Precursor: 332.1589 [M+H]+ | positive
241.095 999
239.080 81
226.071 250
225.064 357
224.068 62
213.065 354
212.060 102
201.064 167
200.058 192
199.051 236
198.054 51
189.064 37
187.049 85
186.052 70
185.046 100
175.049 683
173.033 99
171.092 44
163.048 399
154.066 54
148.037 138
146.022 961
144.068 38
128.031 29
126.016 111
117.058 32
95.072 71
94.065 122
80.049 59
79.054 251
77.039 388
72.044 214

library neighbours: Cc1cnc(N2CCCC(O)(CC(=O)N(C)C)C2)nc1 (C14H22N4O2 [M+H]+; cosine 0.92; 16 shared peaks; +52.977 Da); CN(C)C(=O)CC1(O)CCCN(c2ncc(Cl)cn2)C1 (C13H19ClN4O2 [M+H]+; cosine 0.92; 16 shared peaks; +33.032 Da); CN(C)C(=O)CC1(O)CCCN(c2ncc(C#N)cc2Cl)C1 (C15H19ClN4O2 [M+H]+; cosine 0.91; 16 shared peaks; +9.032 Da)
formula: C15H20F3N3O2
fragments: 241.095 C12H12F3N2+, 225.064 C11H8F3N2+, 175.049 C7H6F3N2+, 163.048 C6H6F3N2+, 146.022 C6H3F3N+
groups: amide, alcohol, pyridine, piperidine, trifluoromethyl
name: 2-{3-hydroxy-1-[5-(trifluoromethyl)pyridin-2-yl]piperidin-3-yl}-N,N-dimethylacetamide
smiles: CN(C)C(=O)CC1(O)CCCN(c2ccc(C(F)(F)F)cn2)C1
instrument: Bruker timsTOF Pro 2
collision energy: 60 eV
ccs: 170.4
